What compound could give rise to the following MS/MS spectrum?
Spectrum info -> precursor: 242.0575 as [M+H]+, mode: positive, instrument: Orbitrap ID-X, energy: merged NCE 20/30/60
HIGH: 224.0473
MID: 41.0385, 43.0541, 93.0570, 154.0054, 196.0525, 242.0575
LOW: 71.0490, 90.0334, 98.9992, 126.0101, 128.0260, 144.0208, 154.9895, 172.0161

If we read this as [M+H]+, the neutral should be 242.0575 - 1.0073 = 241.0502 Da.
Elemental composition C11H12ClNO3 (-1.4 ppm, RDBE 6), picked from 9 formulas within 5 ppm.
Taking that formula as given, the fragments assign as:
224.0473 C11H11ClNO2+, loss of water (H2O)
196.0525 C10H11ClNO+, loss of formic acid (or H2O + CO) (CH2O2)
93.0570 C6H7N+, loss of C5H6ClO3
43.0541 C3H7+, loss of C8H6ClNO3
41.0385 C3H5+, loss of C8H8ClNO3
These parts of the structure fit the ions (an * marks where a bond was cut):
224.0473 *C(=O)c1cc(NC(=O)C(C)C)ccc1Cl
196.0525 *c1cc(NC(=O)C(C)C)ccc1Cl
Spectrum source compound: CC(C)C(=O)Nc1ccc(Cl)c(C(=O)O)c1, C11H12ClNO3.
